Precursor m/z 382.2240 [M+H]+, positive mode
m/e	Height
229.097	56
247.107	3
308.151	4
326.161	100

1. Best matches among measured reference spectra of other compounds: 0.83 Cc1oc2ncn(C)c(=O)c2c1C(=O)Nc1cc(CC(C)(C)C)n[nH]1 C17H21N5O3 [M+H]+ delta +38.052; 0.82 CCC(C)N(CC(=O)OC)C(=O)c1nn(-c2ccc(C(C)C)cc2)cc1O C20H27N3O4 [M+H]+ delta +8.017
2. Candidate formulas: C21H27N5O2 (+0.7 ppm), C15H33Cl2N7 (-1.9 ppm), C16H28ClN9 (+2.9 ppm); 19 CHNOPSFCl formulas within 5 ppm
3. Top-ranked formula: C21H27N5O2
4. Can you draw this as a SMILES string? CCCOc1cn(-c2ccccc2)nc1C(=O)Nc1cc(C)nn1C(C)(C)C
5. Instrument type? Orbitrap ID-X
6. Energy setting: NCE 20%
